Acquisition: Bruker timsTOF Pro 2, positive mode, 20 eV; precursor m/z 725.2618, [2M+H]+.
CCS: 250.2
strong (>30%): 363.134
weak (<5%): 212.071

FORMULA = C21H18N2O4
FRAGMENTS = 363.134 C21H19N2O4+
RDBE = 14
SMILES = O=C(O)c1cccc(CNC(=O)c2cccn(Cc3ccccc3)c2=O)c1
NAME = 3-{[(1-benzyl-2-oxo-1,2-dihydropyridin-3-yl)formamido]methyl}benzoic acid
